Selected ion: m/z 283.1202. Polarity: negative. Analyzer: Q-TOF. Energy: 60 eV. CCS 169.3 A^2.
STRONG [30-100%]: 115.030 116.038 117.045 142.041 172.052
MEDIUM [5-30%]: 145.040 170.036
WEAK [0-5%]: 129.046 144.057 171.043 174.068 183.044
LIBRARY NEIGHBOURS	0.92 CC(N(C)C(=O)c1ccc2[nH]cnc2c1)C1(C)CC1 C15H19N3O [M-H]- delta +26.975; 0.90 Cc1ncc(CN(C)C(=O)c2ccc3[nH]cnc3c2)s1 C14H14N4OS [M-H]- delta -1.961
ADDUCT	[M-H]-
NEUTRAL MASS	284.1273
FORMULA	C15H16N4O2
PRECURSOR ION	C15H15N4O2-
SMILES	Cc1noc(C)c1CN(C)C(=O)c1ccc2[nH]cnc2c1
NAME	N-[(3,5-dimethyl-1,2-oxazol-4-yl)methyl]-N-methyl-1H-1,3-benzodiazole-5-carboxamide
